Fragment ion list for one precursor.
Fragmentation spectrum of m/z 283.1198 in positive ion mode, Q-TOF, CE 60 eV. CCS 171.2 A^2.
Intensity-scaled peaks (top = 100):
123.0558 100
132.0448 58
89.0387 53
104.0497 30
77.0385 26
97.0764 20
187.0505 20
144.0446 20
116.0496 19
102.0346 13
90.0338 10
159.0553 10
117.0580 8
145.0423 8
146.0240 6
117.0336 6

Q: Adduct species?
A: [M+H]+
Q: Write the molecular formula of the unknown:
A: C15H14N4O2
Q: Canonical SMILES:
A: Cc1cc(C(=O)Nc2cccc(-c3ncco3)c2)n(C)n1
Q: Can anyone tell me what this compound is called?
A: 1,3-dimethyl-N-[3-(1,3-oxazol-2-yl)phenyl]-1H-pyrazole-5-carboxamide
